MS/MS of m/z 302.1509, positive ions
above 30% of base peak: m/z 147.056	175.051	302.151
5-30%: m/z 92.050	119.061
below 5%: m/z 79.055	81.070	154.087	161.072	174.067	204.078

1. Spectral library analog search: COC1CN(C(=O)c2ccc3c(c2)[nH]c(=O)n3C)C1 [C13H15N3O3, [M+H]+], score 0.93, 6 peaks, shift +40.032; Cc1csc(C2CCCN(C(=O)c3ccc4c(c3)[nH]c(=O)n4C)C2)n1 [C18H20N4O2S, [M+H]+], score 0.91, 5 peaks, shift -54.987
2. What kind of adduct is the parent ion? [M+H]+
3. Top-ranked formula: C16H19N3O3
4. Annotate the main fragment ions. 175.051 C9H7N2O2+, 147.056 C8H7N2O+, 119.061 C7H7N2+
5. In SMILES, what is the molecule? Cn1c(=O)[nH]c2ccc(C(=O)N3CC4(CCOCC4)C3)cc21
6. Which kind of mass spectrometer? Bruker timsTOF Pro 2
7. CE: 20/40/60 eV combined
8. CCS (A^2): 176.7
